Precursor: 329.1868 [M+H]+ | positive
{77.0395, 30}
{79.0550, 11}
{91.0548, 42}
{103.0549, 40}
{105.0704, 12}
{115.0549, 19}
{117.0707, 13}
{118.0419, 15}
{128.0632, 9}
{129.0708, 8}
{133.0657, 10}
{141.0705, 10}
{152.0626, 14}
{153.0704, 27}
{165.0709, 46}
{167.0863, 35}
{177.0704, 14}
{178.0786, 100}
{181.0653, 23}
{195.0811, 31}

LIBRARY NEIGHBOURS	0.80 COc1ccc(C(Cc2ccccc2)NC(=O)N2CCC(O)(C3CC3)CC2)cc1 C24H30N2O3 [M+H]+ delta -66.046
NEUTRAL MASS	328.1787
CANDIDATE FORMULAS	C12H30ClN4O2P (+0.1 ppm), C16H31ClF2S (-2.4 ppm), C17H29O4P (-2.5 ppm), C19H24N2O3 (+2.5 ppm); 39 CHNOPSFCl formulas within 10 ppm
FORMULA	C19H24N2O3
FRAGMENTS	178.0786 C14H10+; 165.0709 C13H9+; 91.0548 C7H7+
GROUPS	alcohol, methoxy, urea, benzene ring
SMILES	COc1cccc(CC(NC(=O)NCC(C)O)c2ccccc2)c1
NAME	3-[(2R)-2-hydroxypropyl]-1-[2-(3-methoxyphenyl)-1-phenylethyl]urea
INSTRUMENT	Bruker timsTOF Pro 2
COLLISION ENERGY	60 eV
CCS	179.7
